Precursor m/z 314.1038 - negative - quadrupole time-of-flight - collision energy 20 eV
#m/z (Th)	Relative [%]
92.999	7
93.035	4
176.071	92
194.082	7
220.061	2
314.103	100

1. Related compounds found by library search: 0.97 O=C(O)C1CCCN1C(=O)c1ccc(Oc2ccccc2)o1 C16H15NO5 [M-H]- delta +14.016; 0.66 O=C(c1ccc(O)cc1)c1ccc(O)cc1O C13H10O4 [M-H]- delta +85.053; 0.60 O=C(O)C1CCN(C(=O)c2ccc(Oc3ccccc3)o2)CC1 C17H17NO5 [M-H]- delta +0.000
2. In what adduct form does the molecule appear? [M-H]-
3. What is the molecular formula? C17H17NO5
4. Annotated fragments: 194.082 C10H12NO3-; 176.071 C10H10NO2-; 93.035 C6H5O-; 92.999 C5HO2-
5. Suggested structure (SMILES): O=C(O)C1CCCCN1C(=O)c1ccc(Oc2ccccc2)o1
6. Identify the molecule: 1-(5-phenoxyfuran-2-carbonyl)piperidine-2-carboxylic acid
